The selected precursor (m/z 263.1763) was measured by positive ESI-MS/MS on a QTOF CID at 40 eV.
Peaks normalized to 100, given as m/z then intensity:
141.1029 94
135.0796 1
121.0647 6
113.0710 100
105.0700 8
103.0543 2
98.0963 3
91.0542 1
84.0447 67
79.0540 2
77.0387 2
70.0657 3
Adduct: [M+H]+
Neutral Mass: 262.1681
Precursor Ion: C15H23N2O2+
Fragments: 141.1029 C7H13N2O+, 121.0647 C8H9O+, 113.0710 C5H9N2O+, 105.0700 C8H9+, 84.0447 C4H6NO+
Diagnostic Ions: 77.0387 = phenyl
Formula: C15H22N2O2
Rdbe: 6
Smiles: Cc1cccc(C)c1OCC(C)NC(=O)N1CCC1
Name: N-[1-(2,6-dimethylphenoxy)propan-2-yl]azetidine-1-carboxamide
